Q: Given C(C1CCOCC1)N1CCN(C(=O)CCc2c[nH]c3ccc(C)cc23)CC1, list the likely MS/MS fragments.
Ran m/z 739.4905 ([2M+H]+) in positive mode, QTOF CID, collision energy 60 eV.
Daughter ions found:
strong (>30%): 185.1641 144.0819
medium (5-30%): 227.1752 186.0943
weak (<5%): 327.2074
Ion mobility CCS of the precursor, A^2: 279.6
